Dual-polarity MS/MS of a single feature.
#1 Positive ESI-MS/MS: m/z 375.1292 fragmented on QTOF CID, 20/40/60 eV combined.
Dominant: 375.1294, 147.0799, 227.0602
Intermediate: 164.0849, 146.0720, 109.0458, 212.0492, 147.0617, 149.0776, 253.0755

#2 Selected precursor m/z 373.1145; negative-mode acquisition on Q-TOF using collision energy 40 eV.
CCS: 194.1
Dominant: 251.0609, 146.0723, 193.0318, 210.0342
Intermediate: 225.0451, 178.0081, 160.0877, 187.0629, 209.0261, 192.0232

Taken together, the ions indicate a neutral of 374.1219 from 375.1292 as [M+H]+, 374.1218 from 373.1145 as [M-H]-.
Formula: C18H19FN4O2S
Fragments: from the [M+H]+ precursor, 253.0755 C10H13N4O2S+; 149.0776 C10H10F+; 147.0617 C10H8F+; 109.0458 C7H6F+
Smiles: c1nc2c(cc1S(=O)(=O)NC1CC(c3cccc(F)c3)C1)c(C)nn2C
